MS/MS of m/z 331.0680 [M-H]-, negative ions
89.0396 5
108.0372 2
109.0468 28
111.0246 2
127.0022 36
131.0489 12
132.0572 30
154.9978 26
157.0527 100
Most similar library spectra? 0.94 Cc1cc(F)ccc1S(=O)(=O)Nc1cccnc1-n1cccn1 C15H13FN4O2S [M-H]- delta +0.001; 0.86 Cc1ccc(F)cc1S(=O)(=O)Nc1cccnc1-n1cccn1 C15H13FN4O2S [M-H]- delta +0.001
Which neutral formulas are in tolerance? C15H13FN4O2S (+2.9 ppm), C7H18ClFN8S2 (-4.7 ppm), C10H14ClFN8S (+5.4 ppm), C12H9FN8O3 (-8.7 ppm), C14H18Cl2F4 (+9.4 ppm); 88 CHNOPSFCl formulas within 10 ppm
Write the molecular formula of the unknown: C15H13FN4O2S
Main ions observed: 154.9978 C7H4FOS-, 127.0022 C6H4FS-, 109.0468 C7H6F-
Give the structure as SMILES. Cc1cc(F)ccc1S(=O)(=O)Nc1cnccc1-n1cccn1
Which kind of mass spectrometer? Bruker timsTOF Pro 2
Collision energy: 60 eV
CCS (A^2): 168.8
